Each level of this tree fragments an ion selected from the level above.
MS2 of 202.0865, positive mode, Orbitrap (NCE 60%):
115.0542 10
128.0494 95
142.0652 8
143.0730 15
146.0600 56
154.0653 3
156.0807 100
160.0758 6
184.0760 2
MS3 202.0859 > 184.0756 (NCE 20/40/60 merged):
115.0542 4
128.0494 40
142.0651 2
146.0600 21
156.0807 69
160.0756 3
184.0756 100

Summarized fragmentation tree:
C12H12NO2+ -(H2O)-> C12H10NO+
Adduct	[M+H]+
Formula	C12H11NO2
Smiles	C(=O)(O)CCc1ccc2ccccc2n1
Name	2-quinolinepropanoic acid
